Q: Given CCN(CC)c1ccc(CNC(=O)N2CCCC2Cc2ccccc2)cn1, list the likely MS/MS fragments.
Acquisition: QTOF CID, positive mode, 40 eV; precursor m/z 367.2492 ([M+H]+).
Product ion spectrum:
206.1299; 1.00 "C11H16N3O+"
178.0983; 0.26 "C9H12N3O+"
163.1240; 0.06 "C10H15N2+"
150.0672; 0.04 "C7H8N3O+"
135.0925; 0.02 "C8H11N2+"
Ion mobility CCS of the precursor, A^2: 190.5
